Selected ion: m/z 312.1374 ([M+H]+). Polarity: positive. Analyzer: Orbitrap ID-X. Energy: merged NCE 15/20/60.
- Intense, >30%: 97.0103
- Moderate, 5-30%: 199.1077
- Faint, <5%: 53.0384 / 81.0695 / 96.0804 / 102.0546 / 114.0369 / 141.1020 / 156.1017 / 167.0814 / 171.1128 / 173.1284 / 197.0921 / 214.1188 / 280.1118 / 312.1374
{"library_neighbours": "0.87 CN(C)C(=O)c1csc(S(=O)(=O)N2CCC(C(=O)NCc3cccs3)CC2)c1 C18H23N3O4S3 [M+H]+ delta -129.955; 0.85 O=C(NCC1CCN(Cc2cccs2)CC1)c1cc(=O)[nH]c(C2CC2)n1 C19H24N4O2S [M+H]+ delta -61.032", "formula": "C14H21N3O3S", "groups": "methoxy, urea, carbamate, piperidine, thiophene", "smiles": "COC(=O)N1CCC(CNC(=O)NCc2cccs2)CC1"}
